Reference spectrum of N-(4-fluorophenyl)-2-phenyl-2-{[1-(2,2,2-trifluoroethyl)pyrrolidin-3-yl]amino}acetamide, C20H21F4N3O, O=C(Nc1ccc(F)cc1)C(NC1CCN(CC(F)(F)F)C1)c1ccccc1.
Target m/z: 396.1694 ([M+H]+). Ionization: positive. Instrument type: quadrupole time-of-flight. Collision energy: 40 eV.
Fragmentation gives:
[257.1270, 32%] [200.0877, 80%] [158.0973, 9%] [152.0693, 41%] [150.0428, 100%] [122.0411, 9%] [110.0219, 8%] [91.0546, 39%]
CCS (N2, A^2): 191.2
